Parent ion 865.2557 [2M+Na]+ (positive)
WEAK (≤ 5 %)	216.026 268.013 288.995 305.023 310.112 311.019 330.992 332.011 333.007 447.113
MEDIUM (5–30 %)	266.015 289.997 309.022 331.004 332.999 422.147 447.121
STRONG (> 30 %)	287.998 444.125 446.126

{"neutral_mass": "421.1339", "formula": "C19H24ClN5O2S", "precursor_ion": "C38H48Cl2N10NaO4S2+", "fragments": "266.015 C11H9ClN3OS+", "groups": "amide; imide; urea; thioether; benzene ring; aryl chloride", "smiles": "CC1CCCCC1NC(=O)NC(=O)CSc1nnc(-c2ccccc2Cl)n1C", "name": "3-(2-{[5-(2-chlorophenyl)-4-methyl-4H-1,2,4-triazol-3-yl]sulfanyl}acetyl)-1-(2-methylcyclohexyl)urea", "instrument": "Bruker timsTOF Pro 2", "collision_energy": "20/40/60 eV combined", "ccs": "284.5"}
